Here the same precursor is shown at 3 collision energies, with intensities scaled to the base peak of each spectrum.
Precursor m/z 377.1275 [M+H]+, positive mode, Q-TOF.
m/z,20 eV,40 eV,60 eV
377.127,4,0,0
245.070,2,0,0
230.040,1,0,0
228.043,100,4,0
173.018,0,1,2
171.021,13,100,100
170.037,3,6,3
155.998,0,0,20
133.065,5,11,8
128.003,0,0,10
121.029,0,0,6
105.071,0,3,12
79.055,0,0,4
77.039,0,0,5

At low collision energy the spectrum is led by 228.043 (C10H11ClNO3+); at high energy, 171.021 (C8H8ClO2+) takes over.
FORMULA: C19H21ClN2O4
SMILES: COc1cc(CNC2c3ccccc3CC2O)cc(Cl)c1OCC(N)=O
